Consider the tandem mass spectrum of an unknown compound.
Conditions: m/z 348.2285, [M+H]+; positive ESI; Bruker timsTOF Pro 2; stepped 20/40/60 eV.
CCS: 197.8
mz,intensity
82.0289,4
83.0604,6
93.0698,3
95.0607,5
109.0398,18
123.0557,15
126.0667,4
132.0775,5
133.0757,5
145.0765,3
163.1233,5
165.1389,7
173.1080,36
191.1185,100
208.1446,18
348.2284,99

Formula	C19H29N3O3
Smiles	Cn1cc(C(=O)NC2CCOC3(CCOC3)C2)c(C2CCCCC2)n1
